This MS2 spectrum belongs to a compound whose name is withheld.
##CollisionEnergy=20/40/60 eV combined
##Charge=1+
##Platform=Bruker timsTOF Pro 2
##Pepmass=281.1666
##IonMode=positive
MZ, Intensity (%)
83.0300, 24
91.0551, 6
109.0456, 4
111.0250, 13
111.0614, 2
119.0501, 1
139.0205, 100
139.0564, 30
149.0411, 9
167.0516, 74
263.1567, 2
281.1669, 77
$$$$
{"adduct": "[M+H]+", "neutral_mass": "280.1587", "precursor_ion": "C15H22FN2O2+", "fragments": "167.0516 C9H8FO2+, 139.0564 C8H8FO+, 139.0205 C7H4FO2+, 111.0250 C6H4FO+, 83.0300 C5H4F+", "diagnostic_ions": "109.0456 = fluorobenzyl", "formula": "C15H21FN2O2", "rdbe": "6", "groups": "amide; secondary amine; benzene ring; pyrrolidine; aryl fluoride", "smiles": "c1(C(=O)N2CCC(CNC)C2)cccc(F)c1OCC"}
